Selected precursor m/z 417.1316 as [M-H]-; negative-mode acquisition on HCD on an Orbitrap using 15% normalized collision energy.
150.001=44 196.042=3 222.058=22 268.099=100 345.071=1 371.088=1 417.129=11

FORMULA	C21H26N2O3S2
SMILES	CCOC(=O)c1c(NC(=S)NCc2ccccc2)sc2c1CC(C)(CC)OC2
